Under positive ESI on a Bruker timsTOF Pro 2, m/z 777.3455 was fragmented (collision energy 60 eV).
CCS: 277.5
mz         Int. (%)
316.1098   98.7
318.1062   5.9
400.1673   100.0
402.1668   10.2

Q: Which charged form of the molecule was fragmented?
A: [2M+Na]+
Q: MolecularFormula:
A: C19H27N3O3S
Q: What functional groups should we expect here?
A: alcohol, sulfonamide, benzene ring, imidazole
Q: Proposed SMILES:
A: CCC(C)n1cnc(S(=O)(=O)N(Cc2ccccc2)C(CO)C2CC2)c1
